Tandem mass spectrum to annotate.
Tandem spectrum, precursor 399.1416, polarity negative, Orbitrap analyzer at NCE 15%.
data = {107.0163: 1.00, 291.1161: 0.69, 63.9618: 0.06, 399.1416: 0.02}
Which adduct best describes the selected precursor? [M-H]-. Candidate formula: C18H28N2O4S2. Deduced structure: S(=O)(=O)(Nc1ccc2c(c1)CCCN2S(=O)(=O)CCC)C1CCCCC1.
